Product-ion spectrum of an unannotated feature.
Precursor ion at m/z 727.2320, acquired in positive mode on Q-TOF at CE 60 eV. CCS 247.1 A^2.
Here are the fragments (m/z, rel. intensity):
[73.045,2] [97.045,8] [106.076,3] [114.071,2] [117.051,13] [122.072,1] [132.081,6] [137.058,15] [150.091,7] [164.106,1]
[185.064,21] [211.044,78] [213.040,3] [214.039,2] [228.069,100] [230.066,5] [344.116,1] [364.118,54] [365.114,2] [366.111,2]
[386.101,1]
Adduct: [2M+H]+
Precursor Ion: C32H41F6N2O6S2+
Formula: C16H20F3NO3S
Smiles: Cc1cc(S(C)(=O)=O)cc(C(=O)NC(C)(C2CC2)C(F)(F)F)c1C
Name: N-(2-cyclopropyl-1,1,1-trifluoropropan-2-yl)-5-methanesulfonyl-2,3-dimethylbenzamide
